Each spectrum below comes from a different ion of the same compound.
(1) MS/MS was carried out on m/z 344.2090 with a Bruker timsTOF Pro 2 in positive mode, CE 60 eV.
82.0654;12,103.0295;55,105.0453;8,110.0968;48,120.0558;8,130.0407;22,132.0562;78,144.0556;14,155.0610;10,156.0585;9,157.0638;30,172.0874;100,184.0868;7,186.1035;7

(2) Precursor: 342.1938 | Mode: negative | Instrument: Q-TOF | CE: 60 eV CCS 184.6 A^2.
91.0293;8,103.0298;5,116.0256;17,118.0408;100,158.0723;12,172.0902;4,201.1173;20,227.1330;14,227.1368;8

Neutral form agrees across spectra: 343.2017 from 344.2090 as [M+H]+, 343.2011 from 342.1938 as [M-H]-.
Based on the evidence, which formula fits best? C18H25N5O2. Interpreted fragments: from the [M-H]- precursor, 158.0723 C9H8N3-; 118.0408 C6H4N3-; 116.0256 C6H2N3-; 103.0298 C6H3N2-; 91.0293 C5H3N2-. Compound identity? 6-[({1-[1-(morpholin-4-yl)-1-oxopropan-2-yl]pyrrolidin-3-yl}methyl)amino]pyridine-3-carbonitrile. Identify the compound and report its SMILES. C1COCCN1C(=O)C(C)N1CCC(CNc2ccc(C#N)cn2)C1.
